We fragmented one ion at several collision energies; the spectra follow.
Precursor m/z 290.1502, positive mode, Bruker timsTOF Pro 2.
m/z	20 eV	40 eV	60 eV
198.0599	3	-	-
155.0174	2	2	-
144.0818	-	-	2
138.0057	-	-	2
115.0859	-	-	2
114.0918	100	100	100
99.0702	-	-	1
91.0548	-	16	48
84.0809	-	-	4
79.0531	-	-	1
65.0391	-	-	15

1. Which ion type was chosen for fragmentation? [M+H]+
2. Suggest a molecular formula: C15H19N3O3
3. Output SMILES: COc1cccc(-c2noc(CN3CCOCC3C)n2)c1
